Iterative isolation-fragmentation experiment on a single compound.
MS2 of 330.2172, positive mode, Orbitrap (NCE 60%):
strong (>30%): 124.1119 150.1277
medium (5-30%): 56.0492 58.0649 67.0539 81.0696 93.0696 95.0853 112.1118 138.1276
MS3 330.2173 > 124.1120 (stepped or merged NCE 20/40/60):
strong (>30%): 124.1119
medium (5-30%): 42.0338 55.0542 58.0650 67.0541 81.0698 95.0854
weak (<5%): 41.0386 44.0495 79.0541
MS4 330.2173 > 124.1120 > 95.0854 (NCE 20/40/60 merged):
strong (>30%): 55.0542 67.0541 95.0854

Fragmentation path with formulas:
C19H28N3O2+ -(C11H14N2O2)-> C8H14N+ -(CH3N)-> C7H11+
ADDUCT: [M+H]+
FORMULA: C19H27N3O2
SMILES: CCOc1ccc(NC(=O)N2CC(N3CC4CCCC4C3)C2)cc1
